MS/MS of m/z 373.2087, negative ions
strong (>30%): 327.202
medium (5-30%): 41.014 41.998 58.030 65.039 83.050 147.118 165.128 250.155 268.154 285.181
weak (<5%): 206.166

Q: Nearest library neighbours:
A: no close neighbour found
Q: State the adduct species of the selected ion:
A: [M+HCOO]-
Q: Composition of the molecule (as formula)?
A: C15H28N4O4
Q: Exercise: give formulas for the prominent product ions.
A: 327.202 C15H27N4O4-, 268.154 C14H22NO4-, 250.155 C13H20N3O2-, 165.128 C11H17O-, 83.050 C5H7O-, 58.030 C2H4NO-, 41.998 CNO-, 41.014 CHN2-
Q: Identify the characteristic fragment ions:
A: 41.998 = cyanate
Q: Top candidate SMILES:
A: CCC(CC)C(NC(C)=O)C1C(N=C(N)N)CC(C(=O)O)C1O
Q: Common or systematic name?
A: Peramivir
Q: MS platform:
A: Orbitrap ID-X, MSn scans merged into one pseudo-MS2
Q: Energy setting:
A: NCE 15/20/40/60 merged
